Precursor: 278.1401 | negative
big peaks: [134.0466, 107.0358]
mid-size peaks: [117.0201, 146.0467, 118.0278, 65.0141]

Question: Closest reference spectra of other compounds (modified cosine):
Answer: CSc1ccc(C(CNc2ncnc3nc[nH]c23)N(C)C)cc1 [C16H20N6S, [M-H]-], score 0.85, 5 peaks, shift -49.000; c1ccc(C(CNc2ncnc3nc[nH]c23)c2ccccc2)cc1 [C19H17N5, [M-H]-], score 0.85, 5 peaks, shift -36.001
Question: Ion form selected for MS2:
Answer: [M-H]-
Question: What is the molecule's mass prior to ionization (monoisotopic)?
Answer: 279.1484
Question: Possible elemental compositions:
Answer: C15H21NO4 (+1.1 ppm), C12H22FNO5 (-3.0 ppm), C16H17N5 (-3.7 ppm), C9H22N5O3P (+4.8 ppm); 8 CHNOPSFCl formulas within 5 ppm
Question: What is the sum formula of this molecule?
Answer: C16H17N5
Question: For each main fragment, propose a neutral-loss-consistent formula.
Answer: 146.0467 C6H4N5-, 134.0466 C5H4N5-, 117.0201 C5HN4-
Question: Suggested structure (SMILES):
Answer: c1cccc2c1CCCC2CNc1ncnc2[nH]ncc12
Question: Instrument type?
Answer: Orbitrap ID-X
Question: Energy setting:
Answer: NCE 60
